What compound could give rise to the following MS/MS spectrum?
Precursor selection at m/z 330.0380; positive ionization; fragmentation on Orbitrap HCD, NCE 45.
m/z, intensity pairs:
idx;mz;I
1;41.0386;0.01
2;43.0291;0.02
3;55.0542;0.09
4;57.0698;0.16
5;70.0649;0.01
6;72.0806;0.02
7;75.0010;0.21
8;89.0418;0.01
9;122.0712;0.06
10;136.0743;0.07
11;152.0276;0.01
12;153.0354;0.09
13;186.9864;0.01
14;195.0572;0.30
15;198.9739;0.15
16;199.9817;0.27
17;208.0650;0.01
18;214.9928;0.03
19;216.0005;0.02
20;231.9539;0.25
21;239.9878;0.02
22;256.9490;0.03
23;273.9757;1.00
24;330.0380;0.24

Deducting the [M+H]+ adduct from the precursor gives 330.0380 - 1.0073 = 329.0307 Da.
Elemental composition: C11H16BrN5S, -0.8 ppm, RDBE 6.
The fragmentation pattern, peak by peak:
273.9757 C7H9BrN5S+, loss of butene (C4H8)
195.0572 C7H9N5S+, loss of C4H8Br
57.0698 C4H9+, loss of C7H8BrN5S; butyl cation
55.0542 C4H7+, loss of C7H10BrN5S
Here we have N-[5-(4-bromo-1,5-dimethyl-1H-pyrazol-3-yl)-1,3,4-thiadiazol-2-yl]-N-isobutylamine, C11H16BrN5S, whose SMILES is n1nc(-c2nn(C)c(C)c2Br)sc1NCC(C)C.
Closely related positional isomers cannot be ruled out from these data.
